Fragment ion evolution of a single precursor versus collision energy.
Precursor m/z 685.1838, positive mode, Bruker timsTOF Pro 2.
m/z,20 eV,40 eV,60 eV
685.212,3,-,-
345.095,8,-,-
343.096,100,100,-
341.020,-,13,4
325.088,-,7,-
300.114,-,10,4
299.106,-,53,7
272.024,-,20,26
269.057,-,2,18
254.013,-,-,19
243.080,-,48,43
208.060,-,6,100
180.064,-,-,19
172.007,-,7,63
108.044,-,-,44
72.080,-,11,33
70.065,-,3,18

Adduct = [2M+H]+
Fragments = 299.106 C13H19N2O4S+; 254.013 C10H8NO5S+; 243.080 C10H15N2O3S+; 208.060 C10H10NO4+; 180.064 C9H10NO3+; 172.007 C6H6NO3S+; 108.044 C6H6NO+; 72.080 C4H10N+
Formula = C14H18N2O6S
Smiles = CC(C(=O)O)C(=O)Nc1cc(S(=O)(=O)N2CCCC2)ccc1O
